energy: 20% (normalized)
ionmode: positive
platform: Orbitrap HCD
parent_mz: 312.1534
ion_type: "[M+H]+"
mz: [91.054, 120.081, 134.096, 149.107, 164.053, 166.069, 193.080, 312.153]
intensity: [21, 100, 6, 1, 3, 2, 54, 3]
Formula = C18H21N3S
Smiles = CCc1ccccc1N1CN(Cc2ccccc2)CNC1=S
Name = 5-benzyl-1-(2-ethylphenyl)-1,3,5-triazinane-2-thione
